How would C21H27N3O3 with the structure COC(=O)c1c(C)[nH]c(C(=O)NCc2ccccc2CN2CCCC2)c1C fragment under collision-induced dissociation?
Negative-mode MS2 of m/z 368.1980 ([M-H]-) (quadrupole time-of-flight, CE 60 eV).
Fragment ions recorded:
92.050 [0.40] [C6H6N-]; 93.058 [0.37]; 116.050 [0.07] [C8H6N-]; 121.051 [0.13] [C7H7NO-]; 136.062 [0.08] [C7H8N2O-]; 137.047 [0.37] [C7H7NO2-]; 147.055 [0.05] [C8H7N2O-]; 151.062 [1.00] [C8H9NO2-]; 152.072 [0.18] [C8H10NO2-]; 154.052 [0.10]; 195.078 [0.11]
